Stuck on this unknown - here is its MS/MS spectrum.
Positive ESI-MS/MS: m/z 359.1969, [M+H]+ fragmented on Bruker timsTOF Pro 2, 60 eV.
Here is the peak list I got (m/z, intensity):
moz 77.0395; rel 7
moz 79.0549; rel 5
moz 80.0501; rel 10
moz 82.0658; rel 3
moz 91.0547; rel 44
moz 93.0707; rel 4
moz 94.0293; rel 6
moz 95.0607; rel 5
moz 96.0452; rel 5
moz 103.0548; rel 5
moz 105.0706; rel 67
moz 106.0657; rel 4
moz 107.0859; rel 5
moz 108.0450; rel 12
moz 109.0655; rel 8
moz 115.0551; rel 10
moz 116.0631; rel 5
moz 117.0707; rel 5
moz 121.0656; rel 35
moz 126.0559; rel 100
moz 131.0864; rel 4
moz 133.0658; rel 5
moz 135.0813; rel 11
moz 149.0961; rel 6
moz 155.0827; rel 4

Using [M+H]+, the arithmetic 359.1969 - 1.0073 gives 358.1896 Da for M.
Even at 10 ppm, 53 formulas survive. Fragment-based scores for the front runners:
C13H26N8O2S -0.9 ppm, 100%
C20H26N2O4 +1.0 ppm, 99%
C14H27N6O3P +3.9 ppm, 100%
C13H23FN8O3 +5.3 ppm, 100%
Coverage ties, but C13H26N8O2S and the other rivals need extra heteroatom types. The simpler C20H26N2O4 is right (+1.0 ppm; RDBE 9).
Main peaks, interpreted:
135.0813 C9H11O+, loss of C11H16N2O3
126.0559 C6H8NO2+, loss of C14H19NO2
115.0551 C9H7+, loss of C11H20N2O4
108.0450 C6H6NO+, loss of C14H21NO3
105.0706 C8H9+, loss of C12H18N2O4
91.0547 C7H7+, loss of C13H20N2O4; benzyl/tropylium
80.0501 C5H6N+, loss of C15H21NO4
Interpreted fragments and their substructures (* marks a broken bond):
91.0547 *c1ccc(C)cc1*
This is 1-{3-[5-(hydroxymethyl)-1,2-oxazol-3-yl]azetidin-1-yl}-2-[5-methyl-2-(propan-2-yl)phenoxy]propan-1-one (C20H26N2O4): Cc1ccc(C(C)C)c(OC(C)C(=O)N2CC(c3cc(CO)on3)C2)c1
Record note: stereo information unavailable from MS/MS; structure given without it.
